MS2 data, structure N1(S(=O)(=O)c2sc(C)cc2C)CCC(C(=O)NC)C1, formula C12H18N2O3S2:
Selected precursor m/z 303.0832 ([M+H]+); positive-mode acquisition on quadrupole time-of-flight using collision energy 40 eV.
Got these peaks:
         mz intensity %
    192.085          80
    191.049          45
    180.086          10
    177.061          14
    174.989          65
    163.056          13
    132.012           8
    127.087           9
    127.022         100
    111.093          72
    111.027          82
     99.027          46
     98.061          53
     82.066          25
     77.039          10
     70.066          24
